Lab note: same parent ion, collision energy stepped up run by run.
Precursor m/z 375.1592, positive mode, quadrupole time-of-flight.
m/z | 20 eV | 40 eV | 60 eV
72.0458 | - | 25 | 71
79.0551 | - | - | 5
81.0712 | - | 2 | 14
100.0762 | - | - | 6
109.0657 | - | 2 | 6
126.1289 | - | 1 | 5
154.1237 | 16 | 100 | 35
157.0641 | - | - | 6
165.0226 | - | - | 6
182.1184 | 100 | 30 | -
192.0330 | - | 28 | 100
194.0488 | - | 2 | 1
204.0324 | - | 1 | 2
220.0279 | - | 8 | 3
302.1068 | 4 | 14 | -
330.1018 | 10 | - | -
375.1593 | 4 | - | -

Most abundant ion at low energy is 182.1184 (C10H16NO2+); at high energy it is 192.0330 (C9H7ClN3+).
Adduct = [M+H]+
Formula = C19H23ClN4O2
Smiles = CN(C)C(=O)C1CCC(C(=O)Nc2ccc(Cl)cc2-n2cccn2)CC1
